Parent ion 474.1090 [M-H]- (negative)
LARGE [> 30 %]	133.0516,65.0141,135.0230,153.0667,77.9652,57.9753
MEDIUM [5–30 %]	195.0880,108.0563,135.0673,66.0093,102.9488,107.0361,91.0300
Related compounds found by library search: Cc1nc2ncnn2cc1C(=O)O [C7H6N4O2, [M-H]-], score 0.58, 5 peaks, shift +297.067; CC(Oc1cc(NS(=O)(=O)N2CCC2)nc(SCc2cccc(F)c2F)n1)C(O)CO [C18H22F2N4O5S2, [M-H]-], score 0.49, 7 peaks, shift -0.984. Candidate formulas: C18H23F2N5O4S2 (+0.7 ppm), C15H19ClF5N7O3 (+1.0 ppm), C27H23FNO2PS (-1.8 ppm), C22H31Cl2NO2S2 (-2.2 ppm); 183 CHNOPSFCl formulas within 5 ppm. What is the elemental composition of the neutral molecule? C18H23F2N5O4S2. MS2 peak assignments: 135.0230 C3H7N2O2S-; 77.9652 NO2S-; 57.9753 CNS-. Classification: Aryl thioethers. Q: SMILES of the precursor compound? CC(Nc1cc(NS(=O)(=O)N2CCC2)nc(SCc2cccc(F)c2F)n1)C(O)CO. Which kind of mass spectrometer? Orbitrap ID-X. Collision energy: NCE 60.
